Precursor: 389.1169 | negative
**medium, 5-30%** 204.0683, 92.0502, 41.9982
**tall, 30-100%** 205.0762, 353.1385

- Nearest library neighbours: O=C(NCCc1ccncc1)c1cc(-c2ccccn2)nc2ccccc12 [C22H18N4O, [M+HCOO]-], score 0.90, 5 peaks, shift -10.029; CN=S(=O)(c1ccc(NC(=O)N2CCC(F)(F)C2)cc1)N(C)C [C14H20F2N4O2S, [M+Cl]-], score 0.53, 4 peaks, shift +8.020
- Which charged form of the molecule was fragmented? [M+Cl]-
- Enter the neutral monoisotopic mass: 354.1481
- Formulas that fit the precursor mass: C22H18N4O (-1.6 ppm), C12H24FN4O5P (+1.9 ppm), C9H17F3N10O2 (-3.7 ppm), C12H27N4O4PS (-4.4 ppm), C13H27ClN4O3S (-4.9 ppm); 32 CHNOPSFCl formulas within 5 ppm
- Top-ranked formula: C22H18N4O
- Common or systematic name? 2-(pyridin-4-yl)-N-[2-(pyridin-4-yl)ethyl]quinoline-4-carboxamide
- Propose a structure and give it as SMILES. O=C(NCCc1ccncc1)c1cc(-c2ccncc2)nc2ccccc12
- Which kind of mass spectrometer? Orbitrap ID-X, MSn scans merged into one pseudo-MS2
- CE: stepped or merged NCE 15/20/40/60
